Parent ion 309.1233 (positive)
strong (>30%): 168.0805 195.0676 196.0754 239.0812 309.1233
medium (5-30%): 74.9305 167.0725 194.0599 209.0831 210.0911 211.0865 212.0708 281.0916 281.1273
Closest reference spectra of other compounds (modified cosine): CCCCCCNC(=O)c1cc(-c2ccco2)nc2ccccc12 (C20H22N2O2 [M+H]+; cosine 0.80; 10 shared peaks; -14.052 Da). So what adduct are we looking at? [M+H]+. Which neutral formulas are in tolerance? C18H16N2O3 (-0.2 ppm), C16H18F2N2S (+0.5 ppm), C12H17N6O2P (+3.1 ppm); 23 CHNOPSFCl formulas within 5 ppm. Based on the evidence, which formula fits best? C18H16N2O3. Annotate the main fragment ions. 281.0916 C16H13N2O3+; 239.0812 C14H11N2O2+; 211.0865 C13H11N2O+; 209.0831 C14H11NO+; 196.0754 C13H10NO+; 195.0676 C13H9NO+; 194.0599 C13H8NO+; 168.0805 C12H10N+. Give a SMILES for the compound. C1COCC1NC(=O)c1cc(-c2ccco2)nc2ccccc12. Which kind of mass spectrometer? Orbitrap ID-X. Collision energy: 45% (normalized).
